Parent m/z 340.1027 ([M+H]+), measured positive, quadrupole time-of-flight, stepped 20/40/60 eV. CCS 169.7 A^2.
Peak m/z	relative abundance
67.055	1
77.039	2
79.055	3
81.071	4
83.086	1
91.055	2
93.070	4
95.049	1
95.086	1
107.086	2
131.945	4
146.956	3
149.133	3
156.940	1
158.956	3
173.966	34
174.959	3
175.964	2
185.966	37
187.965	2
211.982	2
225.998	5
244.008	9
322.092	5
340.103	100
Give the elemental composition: C15H22BrN3O. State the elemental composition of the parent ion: C15H23BrN3O+. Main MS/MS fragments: 322.092 C15H21BrN3+; 244.008 C8H11BrN3O+; 225.998 C8H9BrN3+; 185.966 C5H5BrN3+; 173.966 C4H5BrN3+; 158.956 C4H4BrN2+; 93.070 C7H9+; 81.071 C6H9+. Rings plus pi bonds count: 6. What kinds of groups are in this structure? alcohol; pyrrolidine; pyrimidine; aryl bromide. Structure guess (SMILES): CC1(O)CCCCC1C1CCCN1c1ncncc1Br.
